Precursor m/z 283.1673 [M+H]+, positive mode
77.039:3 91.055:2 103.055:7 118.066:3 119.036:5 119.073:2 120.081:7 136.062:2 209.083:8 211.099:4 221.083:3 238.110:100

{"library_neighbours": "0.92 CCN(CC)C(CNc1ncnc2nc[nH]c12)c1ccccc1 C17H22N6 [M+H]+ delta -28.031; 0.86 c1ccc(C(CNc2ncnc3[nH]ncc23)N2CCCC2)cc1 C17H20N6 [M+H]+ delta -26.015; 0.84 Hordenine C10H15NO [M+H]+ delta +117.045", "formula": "C15H18N6", "diagnostic_ions": "91.055 = benzyl/tropylium, 77.039 = phenyl", "groups": "tertiary amine, benzene ring, pyrazole, pyrimidine", "smiles": "CN(C)C(CNc1ncnc2[nH]ncc12)c1ccccc1", "name": "N-[2-(dimethylamino)-2-phenylethyl]-1H-pyrazolo[3,4-d]pyrimidin-4-amine", "instrument": "Bruker timsTOF Pro 2", "collision_energy": "stepped 20/40/60 eV", "ccs": "166.0"}
